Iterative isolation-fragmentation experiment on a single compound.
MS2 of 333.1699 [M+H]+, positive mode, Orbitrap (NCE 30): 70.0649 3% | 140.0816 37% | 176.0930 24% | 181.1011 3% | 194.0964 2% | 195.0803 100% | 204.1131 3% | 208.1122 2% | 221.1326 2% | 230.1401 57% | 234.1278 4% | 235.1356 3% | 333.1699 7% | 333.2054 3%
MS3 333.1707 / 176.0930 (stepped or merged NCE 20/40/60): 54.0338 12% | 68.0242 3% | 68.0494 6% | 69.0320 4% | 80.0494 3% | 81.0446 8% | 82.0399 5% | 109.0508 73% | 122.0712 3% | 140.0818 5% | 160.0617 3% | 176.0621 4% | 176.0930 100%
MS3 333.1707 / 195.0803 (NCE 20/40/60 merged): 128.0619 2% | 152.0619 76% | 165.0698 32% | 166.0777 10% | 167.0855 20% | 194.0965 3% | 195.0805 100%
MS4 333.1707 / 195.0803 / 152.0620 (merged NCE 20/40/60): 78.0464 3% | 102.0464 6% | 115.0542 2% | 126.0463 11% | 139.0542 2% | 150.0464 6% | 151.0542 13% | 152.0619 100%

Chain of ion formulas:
C20H21N4O+, minus C6H10N4 gives C14H11O+, minus C2H3O gives C12H8+
FORMULA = C20H20N4O
SMILES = Cc1ccc(-c2ccc(C(=O)N3CC(Cn4ccnn4)C3)cc2)cc1
